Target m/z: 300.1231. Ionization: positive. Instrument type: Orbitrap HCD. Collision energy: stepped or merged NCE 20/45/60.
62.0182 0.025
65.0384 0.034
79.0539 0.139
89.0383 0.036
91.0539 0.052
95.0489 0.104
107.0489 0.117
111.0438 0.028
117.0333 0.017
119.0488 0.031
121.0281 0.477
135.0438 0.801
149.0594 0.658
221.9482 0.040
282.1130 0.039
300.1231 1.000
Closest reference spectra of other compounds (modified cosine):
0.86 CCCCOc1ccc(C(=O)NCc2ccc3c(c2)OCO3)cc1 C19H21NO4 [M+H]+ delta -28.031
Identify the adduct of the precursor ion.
[M+H]+
Possible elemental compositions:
C17H17NO4 (+0.2 ppm), C10H17N7O2S (-2.1 ppm), C10H23ClN3O3P (-2.4 ppm), C10H14F5N5 (-3.7 ppm); 17 CHNOPSFCl formulas within 5 ppm
Anyone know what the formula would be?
C17H17NO4
Any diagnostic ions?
91.0539 = benzyl/tropylium
Structure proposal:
CCOc1ccc(C(=O)NCc2cccc(C(=O)O)c2)cc1
